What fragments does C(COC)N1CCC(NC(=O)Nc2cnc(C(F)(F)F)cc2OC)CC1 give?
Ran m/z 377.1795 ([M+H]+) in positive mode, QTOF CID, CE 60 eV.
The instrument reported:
DOMINANT (over 30%) at m/z 142.1230 [C8H16NO+]; 199.0319 [C8H5F2N2O2+]; 219.0379 [C8H6F3N2O2+].
INTERMEDIATE (5 to 30%) at m/z 82.0654 [C5H8N+]; 84.0817 [C5H10N+]; 88.0762 [C4H10NO+]; 96.0815 [C6H10N+]; 98.0965 [C6H12N+]; 110.0973 [C7H12N+]; 114.0924 [C6H12NO+]; 140.1073 [C8H14NO+]; 149.0354; 153.1029; 173.0527; 178.0349 [C6H5F3N2O+]; 193.0590 [C7H8F3N2O+].
MINOR (up to 5%) at m/z 155.0413 [C7H5F2N2+]; 158.0291 [C6H4F2N2O+]; 161.0329 [C6H4F3N2+]; 184.0076 [C7H2F2N2O2+].
CCS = 188.9
